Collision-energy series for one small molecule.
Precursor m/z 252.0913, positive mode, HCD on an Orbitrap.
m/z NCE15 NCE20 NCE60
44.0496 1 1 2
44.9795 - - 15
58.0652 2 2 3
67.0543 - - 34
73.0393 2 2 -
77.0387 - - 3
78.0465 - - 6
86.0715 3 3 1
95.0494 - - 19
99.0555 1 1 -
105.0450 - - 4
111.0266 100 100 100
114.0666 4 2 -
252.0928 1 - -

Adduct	[M+H]+
Fragments	111.0266 C6H7S+
Formula	C10H13N5OS
Smiles	C(=O)(Cn1cnnn1)N(C)C(C)c1cccs1
